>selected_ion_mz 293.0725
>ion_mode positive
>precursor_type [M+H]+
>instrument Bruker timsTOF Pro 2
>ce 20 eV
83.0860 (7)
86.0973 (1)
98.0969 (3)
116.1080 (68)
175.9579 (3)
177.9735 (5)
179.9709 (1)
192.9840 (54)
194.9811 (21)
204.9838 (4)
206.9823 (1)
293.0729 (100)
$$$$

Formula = C11H17ClN2O3S
Smiles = CCC(C)C(CO)NS(=O)(=O)c1cncc(Cl)c1
